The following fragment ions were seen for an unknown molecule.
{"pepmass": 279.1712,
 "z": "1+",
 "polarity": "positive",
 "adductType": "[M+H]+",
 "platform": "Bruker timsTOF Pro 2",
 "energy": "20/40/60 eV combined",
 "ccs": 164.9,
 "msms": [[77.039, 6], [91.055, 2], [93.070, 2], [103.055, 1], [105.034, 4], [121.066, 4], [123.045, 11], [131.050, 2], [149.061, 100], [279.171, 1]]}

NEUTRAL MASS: 278.1630
PRECURSOR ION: C15H23N2O3+
FRAGMENTS: 149.061 C9H9O2+; 123.045 C7H7O2+; 121.066 C8H9O+; 105.034 C7H5O+; 77.039 C6H5+
DIAGNOSTIC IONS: 77.039 = phenyl
FORMULA: C15H22N2O3
RDBE: 6
GROUPS: secondary amine, tertiary amine, benzene ring, morpholine
SMILES: CN1CCOC(CNCc2ccc3c(c2)OCCO3)C1
